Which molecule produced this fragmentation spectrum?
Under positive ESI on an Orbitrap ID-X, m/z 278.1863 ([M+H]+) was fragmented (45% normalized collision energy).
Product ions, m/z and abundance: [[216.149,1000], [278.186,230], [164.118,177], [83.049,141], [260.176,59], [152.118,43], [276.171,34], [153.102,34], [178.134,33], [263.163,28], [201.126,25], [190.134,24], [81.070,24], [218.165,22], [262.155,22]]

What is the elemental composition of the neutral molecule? C15H23N3O2
Proposed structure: Cc1cc(C(C)C)nc(N2CCC(CC(=O)O)CC2)n1
